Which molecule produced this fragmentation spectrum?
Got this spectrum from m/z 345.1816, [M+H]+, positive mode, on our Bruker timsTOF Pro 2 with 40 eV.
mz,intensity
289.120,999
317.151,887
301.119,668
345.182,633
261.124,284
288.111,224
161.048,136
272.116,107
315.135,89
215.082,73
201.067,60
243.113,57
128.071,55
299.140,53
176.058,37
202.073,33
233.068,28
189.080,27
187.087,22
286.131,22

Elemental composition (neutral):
C19H24N2O4
Write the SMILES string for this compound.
CCOc1cc2nccc(N3CCC(C(=O)O)CC3)c2cc1OCC
